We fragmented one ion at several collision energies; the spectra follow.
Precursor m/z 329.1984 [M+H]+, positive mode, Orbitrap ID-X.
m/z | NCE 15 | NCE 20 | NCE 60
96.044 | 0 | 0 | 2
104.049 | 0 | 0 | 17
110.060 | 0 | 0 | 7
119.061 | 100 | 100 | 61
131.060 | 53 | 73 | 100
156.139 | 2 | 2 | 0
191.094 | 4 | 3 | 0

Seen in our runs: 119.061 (C7H7N2+) tops the low-energy scan, 131.060 (C8H7N2+) tops the high-energy scan.
{"fragments": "131.060 C8H7N2+; 119.061 C7H7N2+; 104.049 C7H6N+", "formula": "C18H24N4O2", "smiles": "O=C(NCc1cnn2ccccc12)NC1CCOC2(CCCC2)C1"}
